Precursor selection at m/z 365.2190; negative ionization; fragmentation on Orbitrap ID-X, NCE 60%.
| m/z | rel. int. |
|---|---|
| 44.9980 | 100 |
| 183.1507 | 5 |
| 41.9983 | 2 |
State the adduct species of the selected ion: [M+HCOO]-
Which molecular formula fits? C17H28N4O2
Best-matching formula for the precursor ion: C18H29N4O4-
Key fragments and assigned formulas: 183.1507 C10H19N2O-
Substructure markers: 41.9983 = cyanate
Assigned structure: Cc1n[nH]c(C)c1CC(=O)N1CCC(C(=O)NCC(C)C)CC1
